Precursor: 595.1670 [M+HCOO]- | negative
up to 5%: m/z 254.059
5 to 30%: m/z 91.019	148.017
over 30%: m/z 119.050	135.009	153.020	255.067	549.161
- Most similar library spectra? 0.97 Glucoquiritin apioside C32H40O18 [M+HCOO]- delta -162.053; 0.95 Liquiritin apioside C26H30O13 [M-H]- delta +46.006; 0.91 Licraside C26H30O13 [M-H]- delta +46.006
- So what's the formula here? C26H30O13
- Record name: Isoliquiritin apioside
- Give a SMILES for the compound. c1(O)cc(O)ccc1C(=O)C=Cc1ccc(OC2OC(CO)C(O)C(O)C2OC2OCC(O)(CO)C2O)cc1
- Note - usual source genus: Glycyrrhiza
- Instrument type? Orbitrap ID-X
- Energy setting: stepped or merged NCE 15/20/60
